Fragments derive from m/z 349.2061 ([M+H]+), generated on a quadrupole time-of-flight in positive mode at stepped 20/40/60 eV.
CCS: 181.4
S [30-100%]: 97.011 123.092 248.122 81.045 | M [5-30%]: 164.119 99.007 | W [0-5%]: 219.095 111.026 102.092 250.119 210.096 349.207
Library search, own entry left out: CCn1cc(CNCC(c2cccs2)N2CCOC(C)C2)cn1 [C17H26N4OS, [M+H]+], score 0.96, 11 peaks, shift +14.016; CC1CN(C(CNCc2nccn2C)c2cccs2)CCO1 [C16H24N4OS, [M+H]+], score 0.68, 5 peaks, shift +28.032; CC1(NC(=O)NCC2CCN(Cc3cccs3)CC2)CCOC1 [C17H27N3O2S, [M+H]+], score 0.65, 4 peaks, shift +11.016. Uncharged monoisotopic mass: 348.1984. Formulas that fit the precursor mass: C18H28N4OS (+1.3 ppm), C23H25FN2 (-3.9 ppm), C15H29ClF4N2 (+9.4 ppm); 31 CHNOPSFCl formulas within 10 ppm. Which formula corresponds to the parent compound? C18H28N4OS. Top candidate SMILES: C(C)Cn1cc(CNCC(c2cccs2)N2CCOC(C)C2)cn1.
